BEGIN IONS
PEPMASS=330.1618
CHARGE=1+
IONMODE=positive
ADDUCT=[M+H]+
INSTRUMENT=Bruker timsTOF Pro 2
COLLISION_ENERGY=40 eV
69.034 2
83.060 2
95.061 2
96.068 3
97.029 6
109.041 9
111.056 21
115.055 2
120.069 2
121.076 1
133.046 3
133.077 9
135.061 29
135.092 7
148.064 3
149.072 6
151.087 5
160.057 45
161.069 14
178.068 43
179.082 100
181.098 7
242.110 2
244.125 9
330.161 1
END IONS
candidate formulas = C13H23F4N3S (-1.1 ppm), C18H20FN3O2 (+1.7 ppm), C10H19N9O4 (-4.5 ppm), C12H22F3N3O4 (-5.2 ppm), C15H24FN3O2S (-8.5 ppm); 39 CHNOPSFCl formulas within 10 ppm
formula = C18H20FN3O2
fragments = 244.125 C14H15FN3+; 181.098 C9H13N2O2+; 179.082 C9H11N2O2+; 178.068 C10H9FNO+; 160.057 C10H7FN+; 135.061 C9H8F+; 97.029 C5H5O2+
smiles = Cn1ccnc1C1OCCC1C(=O)N1CCc2cc(F)ccc2C1
